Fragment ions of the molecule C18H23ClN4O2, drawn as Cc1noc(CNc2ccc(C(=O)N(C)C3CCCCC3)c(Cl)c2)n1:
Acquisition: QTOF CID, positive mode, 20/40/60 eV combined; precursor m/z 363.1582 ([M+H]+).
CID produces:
ABUNDANT, above 30% of base peak: 166.006, 197.048, 363.159 | LESS ABUNDANT, 5-30%: 140.027, 179.038, 250.038, 279.127, 281.080 | LOW ABUNDANCE, below 5%: 85.040, 102.034, 105.057, 138.011, 139.019, 263.070
CCS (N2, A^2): 188.6
